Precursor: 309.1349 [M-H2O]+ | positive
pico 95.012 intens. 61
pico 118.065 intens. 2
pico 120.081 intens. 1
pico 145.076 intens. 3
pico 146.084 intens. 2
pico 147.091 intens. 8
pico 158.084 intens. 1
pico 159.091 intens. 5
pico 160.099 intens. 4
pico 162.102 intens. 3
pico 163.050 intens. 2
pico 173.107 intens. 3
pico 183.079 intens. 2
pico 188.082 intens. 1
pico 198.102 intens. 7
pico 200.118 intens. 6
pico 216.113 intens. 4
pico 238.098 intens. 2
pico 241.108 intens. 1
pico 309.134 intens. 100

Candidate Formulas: C14H22ClN5O2 (-0.6 ppm), C14H30ClNOS2 (+0.9 ppm), C19H21NO4 (-3.2 ppm), C11H23ClFN5O3 (-4.1 ppm); 19 CHNOPSFCl formulas within 5 ppm
Formula: C19H21NO4
Fragments: 216.113 C14H16O2+, 95.012 C5H3O2+
Instrument: Orbitrap ID-X
Collision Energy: merged NCE 20/45/60
